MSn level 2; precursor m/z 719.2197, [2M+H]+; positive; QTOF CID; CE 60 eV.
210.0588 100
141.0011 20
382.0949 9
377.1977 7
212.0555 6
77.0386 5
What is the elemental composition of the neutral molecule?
C16H17N5O3S
Known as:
5-[(2R)-1-(benzenesulfonyl)pyrrolidin-2-yl]-3-(5-methyl-1H-pyrazol-3-yl)-1,2,4-oxadiazole
Compound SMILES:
Cc1cc(-c2noc(C3CCCN3S(=O)(=O)c3ccccc3)n2)n[nH]1
